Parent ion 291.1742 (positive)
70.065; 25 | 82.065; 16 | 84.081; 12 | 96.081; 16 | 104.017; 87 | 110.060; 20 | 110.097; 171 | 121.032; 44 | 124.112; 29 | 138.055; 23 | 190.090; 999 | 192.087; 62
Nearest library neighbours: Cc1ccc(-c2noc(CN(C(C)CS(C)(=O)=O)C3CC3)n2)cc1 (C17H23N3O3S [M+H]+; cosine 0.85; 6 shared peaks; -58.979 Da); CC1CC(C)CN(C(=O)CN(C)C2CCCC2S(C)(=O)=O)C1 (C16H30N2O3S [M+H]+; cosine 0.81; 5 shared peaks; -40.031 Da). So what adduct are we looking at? [M+H]+. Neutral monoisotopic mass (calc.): 290.1664. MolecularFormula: C13H26N2O3S. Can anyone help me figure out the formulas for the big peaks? 190.090 C8H16NO2S+; 121.032 C4H9O2S+; 110.097 C7H12N+; 104.017 C3H6NOS+. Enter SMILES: C1CS(=O)(=O)C(C)CCN1C(C)C(=O)NC(C)CC. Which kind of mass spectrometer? Bruker timsTOF Pro 2. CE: 40 eV. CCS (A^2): 169.6.
